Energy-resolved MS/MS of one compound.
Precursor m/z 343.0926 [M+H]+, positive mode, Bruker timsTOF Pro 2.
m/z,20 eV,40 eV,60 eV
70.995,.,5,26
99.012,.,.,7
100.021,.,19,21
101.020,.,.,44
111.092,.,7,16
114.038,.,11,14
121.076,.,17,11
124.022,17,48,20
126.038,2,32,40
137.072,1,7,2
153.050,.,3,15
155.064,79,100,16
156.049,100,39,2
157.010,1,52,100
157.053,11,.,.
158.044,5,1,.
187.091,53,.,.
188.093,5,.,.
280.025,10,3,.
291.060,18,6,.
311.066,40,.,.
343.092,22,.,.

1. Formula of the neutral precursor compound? C15H16F2N2O3S
2. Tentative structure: COC(C)c1nc(CN(C)C(=O)c2c(O)cc(F)cc2F)cs1
